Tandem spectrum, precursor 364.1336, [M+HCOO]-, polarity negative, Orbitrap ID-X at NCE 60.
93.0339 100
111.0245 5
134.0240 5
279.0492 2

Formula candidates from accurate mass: C16H21N3O2S (-0.2 ppm), C14H23FNO4P (+1.6 ppm), C16H18F5N (-1.7 ppm), C13H22FN3O3S (-3.7 ppm); 22 CHNOPSFCl formulas within 5 ppm. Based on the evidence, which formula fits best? C16H21N3O2S. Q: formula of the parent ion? C17H22N3O4S-. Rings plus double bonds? 8. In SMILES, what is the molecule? CN(C1CCN(Cc2ccc(C#N)cc2)C1)S(=O)(=O)C1CC1.
